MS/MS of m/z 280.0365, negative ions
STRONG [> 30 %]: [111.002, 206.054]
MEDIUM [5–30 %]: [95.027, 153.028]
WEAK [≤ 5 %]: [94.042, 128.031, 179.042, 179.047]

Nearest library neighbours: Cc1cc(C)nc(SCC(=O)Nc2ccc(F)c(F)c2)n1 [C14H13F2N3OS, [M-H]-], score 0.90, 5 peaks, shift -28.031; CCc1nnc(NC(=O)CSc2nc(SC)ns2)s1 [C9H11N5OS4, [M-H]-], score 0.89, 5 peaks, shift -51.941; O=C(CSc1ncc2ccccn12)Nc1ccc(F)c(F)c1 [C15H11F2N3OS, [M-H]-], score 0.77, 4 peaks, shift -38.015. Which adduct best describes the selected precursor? [M-H]-. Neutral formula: C12H9F2N3OS. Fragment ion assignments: 128.031 C6H4F2N-, 111.002 C4H3N2S-. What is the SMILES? S(CC(=O)Nc1ccc(F)c(F)c1)c1ncccn1. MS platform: Bruker timsTOF Pro 2. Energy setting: 40 eV. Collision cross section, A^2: 161.5.
